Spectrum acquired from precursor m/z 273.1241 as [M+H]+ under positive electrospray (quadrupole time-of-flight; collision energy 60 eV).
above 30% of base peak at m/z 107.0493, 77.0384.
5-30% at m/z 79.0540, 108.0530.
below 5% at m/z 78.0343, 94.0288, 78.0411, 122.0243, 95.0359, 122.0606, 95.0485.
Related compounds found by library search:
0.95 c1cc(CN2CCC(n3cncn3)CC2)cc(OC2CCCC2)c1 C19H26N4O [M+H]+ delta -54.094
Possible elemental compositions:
C8H16N8OS (+0.2 ppm), C15H16N2O3 (+2.7 ppm), C14H21ClO3 (-4.0 ppm), C15H16F4 (-7.3 ppm), C10H22F2N2S2 (-8.9 ppm); 27 CHNOPSFCl formulas within 10 ppm
Elemental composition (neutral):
C15H16N2O3
What's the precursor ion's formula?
C15H17N2O3+
Contained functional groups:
amide, benzene ring, pyridine
Report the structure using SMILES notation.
CCOc1ccc(CNC(=O)c2ccc(O)nc2)cc1
